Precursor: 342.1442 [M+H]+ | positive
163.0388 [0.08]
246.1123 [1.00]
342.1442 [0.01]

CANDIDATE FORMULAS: C10H20F5N3O4 (-1.4 ppm), C18H19N3O4 (-1.9 ppm), C13H28ClN3OS2 (+2.0 ppm), C9H21FN7O4P (-2.2 ppm), C11H24FN5O2S2 (+4.0 ppm); 28 CHNOPSFCl formulas within 5 ppm
FORMULA: C18H19N3O4
FRAGMENTS: 246.1123 C14H16NO3+; 163.0388 C9H7O3+
SMILES: c1ccnc(OC2CCCN(C(=O)c3ccc(C(=O)OC)cc3)C2)n1
INSTRUMENT: Orbitrap ID-X
COLLISION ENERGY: NCE 15
